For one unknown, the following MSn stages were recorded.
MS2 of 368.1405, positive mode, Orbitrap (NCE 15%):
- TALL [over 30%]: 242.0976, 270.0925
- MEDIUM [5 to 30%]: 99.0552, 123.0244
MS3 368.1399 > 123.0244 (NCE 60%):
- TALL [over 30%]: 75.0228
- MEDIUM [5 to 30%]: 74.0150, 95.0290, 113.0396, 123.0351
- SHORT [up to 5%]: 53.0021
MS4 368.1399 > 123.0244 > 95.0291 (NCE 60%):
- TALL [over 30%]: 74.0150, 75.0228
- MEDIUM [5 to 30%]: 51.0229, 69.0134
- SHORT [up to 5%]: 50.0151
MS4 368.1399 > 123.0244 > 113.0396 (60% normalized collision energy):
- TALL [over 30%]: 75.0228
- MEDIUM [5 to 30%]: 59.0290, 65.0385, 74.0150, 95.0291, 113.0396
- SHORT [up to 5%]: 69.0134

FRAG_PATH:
C20H19FN3O3+ -(C13H15N3O2)-> C7H4FO+ -(CO)-> C6H4F+
{"adduct": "[M+H]+", "formula": "C20H18FN3O3", "smiles": "c1cccc(CC(NC(=O)c2ccc(F)cc2)C(=O)Nc2cc(C)on2)c1"}
